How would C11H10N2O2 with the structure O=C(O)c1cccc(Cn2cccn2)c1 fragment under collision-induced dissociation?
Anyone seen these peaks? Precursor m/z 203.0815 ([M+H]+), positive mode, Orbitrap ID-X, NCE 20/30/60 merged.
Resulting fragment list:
65.038 (4), 77.038 (6, C6H5+), 79.054 (16, C6H7+), 89.038 (6, C7H5+), 91.054 (6, C7H7+), 95.049 (17, C6H7O+), 105.044 (4), 107.049 (11, C7H7O+), 135.044 (100, C8H7O2+), 203.081 (10, C11H11N2O2+)
